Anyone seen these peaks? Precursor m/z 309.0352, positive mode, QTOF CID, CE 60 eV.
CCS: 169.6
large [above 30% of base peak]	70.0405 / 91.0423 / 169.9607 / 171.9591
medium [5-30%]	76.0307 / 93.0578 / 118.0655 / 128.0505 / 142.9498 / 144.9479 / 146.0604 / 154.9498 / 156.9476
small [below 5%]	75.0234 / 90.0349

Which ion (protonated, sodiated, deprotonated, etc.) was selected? [M+H]+. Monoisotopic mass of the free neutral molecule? 308.0273. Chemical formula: C12H13BrN4O. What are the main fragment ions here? 169.9607 C6H5BrN+; 91.0423 C6H5N+; 70.0405 C2H4N3+. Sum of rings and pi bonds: 8. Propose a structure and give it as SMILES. CC(CC(=O)Nc1ccc(Br)cc1)n1cncn1.
